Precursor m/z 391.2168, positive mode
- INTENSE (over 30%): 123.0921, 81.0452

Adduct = [M+H]+
Neutral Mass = 390.2089
Candidate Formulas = C20H30N4O2S (+1.5 ppm), C14H33Cl2FN6O (+4.7 ppm), C15H28F2N8S (-7.8 ppm), C16H26N10S (+8.4 ppm), C15H28ClFN8O (+9.4 ppm); 70 CHNOPSFCl formulas within 10 ppm
Formula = C20H30N4O2S
Groups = tertiary amine; sulfonamide; benzene ring; pyrazole
Smiles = CCCn1cc(CN2CCCN(S(=O)(=O)CCc3ccccc3)CC2)cn1
Instrument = Bruker timsTOF Pro 2
Collision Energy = 40 eV
Ccs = 195.1
